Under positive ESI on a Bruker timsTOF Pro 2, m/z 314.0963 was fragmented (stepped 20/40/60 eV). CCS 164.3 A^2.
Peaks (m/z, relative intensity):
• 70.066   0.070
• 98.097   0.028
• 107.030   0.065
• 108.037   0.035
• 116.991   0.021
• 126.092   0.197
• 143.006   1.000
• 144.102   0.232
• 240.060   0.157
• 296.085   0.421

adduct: [M+H]+
formula: C15H17ClFNO3
smiles: c1(F)cccc(Cl)c1CC(=O)N(CC(C)C(=O)O)C1CC1
